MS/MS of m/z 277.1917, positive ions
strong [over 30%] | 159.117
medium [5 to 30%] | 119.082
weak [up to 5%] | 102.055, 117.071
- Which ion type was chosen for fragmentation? [M+H]+
- Neutral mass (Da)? 276.1838
- Candidate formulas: C9H24N8S (-0.1 ppm), C16H24N2O2 (+2.3 ppm), C11H25ClN6 (+5.4 ppm); 8 CHNOPSFCl formulas within 10 ppm
- Anyone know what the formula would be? C16H24N2O2
- Determine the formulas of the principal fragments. 159.117 C12H15+, 119.082 C4H11N2O2+
- Equivalents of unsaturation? 6
- Suggested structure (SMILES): c1c(C(C)NC(=O)C(CN)OC)ccc2c1CCCC2
- Instrument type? Bruker timsTOF Pro 2
- Energy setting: 20 eV
- Collision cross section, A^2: 177.0
